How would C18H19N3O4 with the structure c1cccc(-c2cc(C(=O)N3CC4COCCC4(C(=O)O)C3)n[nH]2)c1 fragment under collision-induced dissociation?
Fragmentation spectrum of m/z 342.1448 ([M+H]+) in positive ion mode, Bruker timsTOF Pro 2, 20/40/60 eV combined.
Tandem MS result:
171.057:100 | 342.146:85 | 116.050:20 | 296.140:13 | 115.055:10 | 126.092:7 | 172.098:5 | 89.039:3 | 189.067:2.
